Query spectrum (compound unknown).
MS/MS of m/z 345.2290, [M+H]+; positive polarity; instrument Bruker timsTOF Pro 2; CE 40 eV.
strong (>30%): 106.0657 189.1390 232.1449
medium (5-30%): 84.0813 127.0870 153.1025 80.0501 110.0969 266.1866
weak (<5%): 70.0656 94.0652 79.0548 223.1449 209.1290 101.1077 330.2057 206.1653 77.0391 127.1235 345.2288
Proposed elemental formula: C19H28N4O2. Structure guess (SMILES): CC(c1ccncc1)N1CCC(NC(=O)NC2CC3CCC2O3)CC1. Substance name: 3-[(1S,2R,4R)-7-oxabicyclo[2.2.1]heptan-2-yl]-1-{1-[1-(pyridin-4-yl)ethyl]piperidin-4-yl}urea.
